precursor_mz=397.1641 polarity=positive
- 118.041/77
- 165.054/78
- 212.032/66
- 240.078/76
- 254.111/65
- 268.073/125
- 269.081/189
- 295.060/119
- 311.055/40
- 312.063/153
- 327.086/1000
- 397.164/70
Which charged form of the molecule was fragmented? [M+H]+
Formula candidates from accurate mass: C23H24O6 (-1.2 ppm), C16H27ClF2N4OS (+1.5 ppm), C14H29ClF3N2O3P (+3.0 ppm), C16H21F5N4O2 (-4.1 ppm); 64 CHNOPSFCl formulas within 5 ppm
Based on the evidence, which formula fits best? C23H24O6
Sum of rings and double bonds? 12
Chemical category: Isoflavonoids / Isoflav-2-enes
Deduced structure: CCCCCOC(=O)COc1ccc2c(=O)c(-c3ccccc3OC)coc2c1
Name: pentyl {[3-(2-methoxyphenyl)-4-oxo-4H-chromen-7-yl]oxy}acetate
Which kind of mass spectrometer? Orbitrap ID-X
CE: 45% (normalized)
